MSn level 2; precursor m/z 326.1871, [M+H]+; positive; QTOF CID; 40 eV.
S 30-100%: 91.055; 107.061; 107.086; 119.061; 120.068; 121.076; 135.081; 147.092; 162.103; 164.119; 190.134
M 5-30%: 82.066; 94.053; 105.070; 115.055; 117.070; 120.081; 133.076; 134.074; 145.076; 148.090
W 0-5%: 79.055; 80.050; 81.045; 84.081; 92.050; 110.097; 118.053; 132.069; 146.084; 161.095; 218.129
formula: C19H23N3O2
smiles: Cc1ccc(OC(C)C(=O)N2CCC(c3ccncn3)CC2)cc1
